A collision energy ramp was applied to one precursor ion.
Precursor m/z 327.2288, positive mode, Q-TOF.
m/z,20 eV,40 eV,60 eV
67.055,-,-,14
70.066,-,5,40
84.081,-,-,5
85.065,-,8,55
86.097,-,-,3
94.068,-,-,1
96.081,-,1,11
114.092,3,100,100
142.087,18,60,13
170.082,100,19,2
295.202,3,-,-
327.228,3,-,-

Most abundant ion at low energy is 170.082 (C8H12NO3+); at high energy it is 114.092 (C6H12NO+).
By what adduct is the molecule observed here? [M+H]+. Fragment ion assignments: 170.082 C8H12NO3+, 142.087 C7H12NO2+, 114.092 C6H12NO+, 96.081 C6H10N+, 85.065 C5H9O+, 70.066 C4H8N+, 67.055 C5H7+. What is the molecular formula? C17H30N2O4. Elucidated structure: COC1CCC(CCNC(=O)CN2CCCCC(O)C2=O)CC1.
